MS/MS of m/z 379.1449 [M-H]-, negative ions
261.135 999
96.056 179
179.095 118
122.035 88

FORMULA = C17H24N4O4S
FRAGMENTS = 261.135 C13H17N4O2-, 179.095 C8H11N4O-, 96.056 C4H6N3-
GROUPS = amide, sulfone, tertiary amine, furan, pyrazole
SMILES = CCN(CC(=O)Nc1cc(C)nn1C1CCS(=O)(=O)C1)Cc1ccoc1
INSTRUMENT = Bruker timsTOF Pro 2
COLLISION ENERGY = 20/40/60 eV combined
CCS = 202.9
